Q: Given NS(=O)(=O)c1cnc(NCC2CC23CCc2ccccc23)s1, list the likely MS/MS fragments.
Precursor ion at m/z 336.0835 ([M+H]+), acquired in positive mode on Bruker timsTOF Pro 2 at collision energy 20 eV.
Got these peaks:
336.084	999	C15H18N3O2S2+
193.986	27
191.990	245
179.990	70
157.102	873	C12H13+
145.102	34	C11H13+
129.070	143	C10H9+
115.054	21	C9H7+
